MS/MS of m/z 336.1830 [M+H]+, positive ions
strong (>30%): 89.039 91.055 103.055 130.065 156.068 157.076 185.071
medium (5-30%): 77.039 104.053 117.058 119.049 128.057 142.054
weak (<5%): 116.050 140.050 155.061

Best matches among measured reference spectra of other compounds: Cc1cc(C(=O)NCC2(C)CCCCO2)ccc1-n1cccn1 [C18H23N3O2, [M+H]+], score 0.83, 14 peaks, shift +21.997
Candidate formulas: C19H21N5O (+3.3 ppm), C15H26FNO6 (+3.9 ppm), C14H27FN3O3P (-5.0 ppm); 25 CHNOPSFCl formulas within 10 ppm
Empirical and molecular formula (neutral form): C19H21N5O
The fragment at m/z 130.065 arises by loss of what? C10H14N4O
Annotated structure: O=C(c1cccc(Cn2ccnc2)c1)N1CCCC(n2cccn2)C1
Compound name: 1-{3-[(1H-imidazol-1-yl)methyl]benzoyl}-3-(1H-pyrazol-1-yl)piperidine
Instrument: Bruker timsTOF Pro 2
Energy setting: 60 eV
